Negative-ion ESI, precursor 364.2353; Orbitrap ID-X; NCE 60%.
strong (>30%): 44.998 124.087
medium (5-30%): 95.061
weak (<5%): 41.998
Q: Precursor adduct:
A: [M+HCOO]-
Q: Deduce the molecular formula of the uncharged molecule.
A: C17H29N5O
Q: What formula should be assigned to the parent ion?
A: C18H30N5O3-
Q: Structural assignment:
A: CCc1cc(CNC(=O)NC2CCN(C3CCCC3)CC2)[nH]n1
